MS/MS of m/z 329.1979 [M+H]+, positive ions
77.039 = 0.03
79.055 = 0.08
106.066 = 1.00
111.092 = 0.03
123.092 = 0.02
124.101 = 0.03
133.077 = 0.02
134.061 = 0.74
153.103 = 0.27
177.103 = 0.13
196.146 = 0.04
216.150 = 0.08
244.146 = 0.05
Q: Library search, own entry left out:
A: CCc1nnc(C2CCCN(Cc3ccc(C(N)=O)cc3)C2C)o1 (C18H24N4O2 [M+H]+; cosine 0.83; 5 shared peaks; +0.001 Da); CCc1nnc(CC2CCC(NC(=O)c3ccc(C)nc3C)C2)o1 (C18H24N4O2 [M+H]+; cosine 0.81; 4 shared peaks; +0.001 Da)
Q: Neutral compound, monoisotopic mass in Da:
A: 328.1899
Q: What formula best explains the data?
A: C18H24N4O2
Q: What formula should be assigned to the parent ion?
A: C18H25N4O2+
Q: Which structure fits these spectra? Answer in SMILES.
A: Cc1nn(C)c(C)c1C1COCCN1C(=O)c1cc[nH]c1C1CC1
Q: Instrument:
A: Bruker timsTOF Pro 2
Q: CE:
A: 40 eV
Q: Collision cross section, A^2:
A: 181.3
